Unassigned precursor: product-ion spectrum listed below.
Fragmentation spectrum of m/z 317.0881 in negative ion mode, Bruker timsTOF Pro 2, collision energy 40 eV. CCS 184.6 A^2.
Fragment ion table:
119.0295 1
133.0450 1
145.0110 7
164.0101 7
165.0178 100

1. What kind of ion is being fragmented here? [M-H]-
2. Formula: C15H15FN4OS
3. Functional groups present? amide; benzene ring; thiophene; aryl fluoride
4. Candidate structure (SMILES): Cc1c(C(=O)NCCCn2ccnn2)sc2cccc(F)c12
